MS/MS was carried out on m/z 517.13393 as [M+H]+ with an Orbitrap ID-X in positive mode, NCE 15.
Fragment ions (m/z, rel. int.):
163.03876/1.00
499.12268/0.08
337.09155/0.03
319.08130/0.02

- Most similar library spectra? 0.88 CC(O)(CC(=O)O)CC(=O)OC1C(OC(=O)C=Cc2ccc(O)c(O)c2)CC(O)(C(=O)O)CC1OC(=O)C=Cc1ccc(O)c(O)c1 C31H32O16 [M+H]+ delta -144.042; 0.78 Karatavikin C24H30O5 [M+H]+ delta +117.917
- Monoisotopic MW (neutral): 516.1268
- Candidate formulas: C25H24O12 (-0.2 ppm), C16H30ClFO15 (+1.8 ppm), C29H24O7S (+4.6 ppm); 286 CHNOPSFCl formulas within 5 ppm
- Best-fit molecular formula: C25H24O12
- What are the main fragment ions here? 499.12268 C25H23O11+, 163.03876 C9H7O3+
- Which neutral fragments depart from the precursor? H2O (water) to 499.12268
- Marker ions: 163.03876 = caffeoyl acylium
- Biosynthetic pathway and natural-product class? Shikimates and Phenylpropanoids > Phenylpropanoids (C6-C3)
- Translate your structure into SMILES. O=C(C=Cc1ccc(O)c(O)c1)OC1C(O)CC(OC(=O)C=Cc2ccc(O)c(O)c2)(C(=O)O)CC1O
- Record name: 1,4-Dicaffeoylquinic acid
- Most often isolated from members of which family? Asteraceae
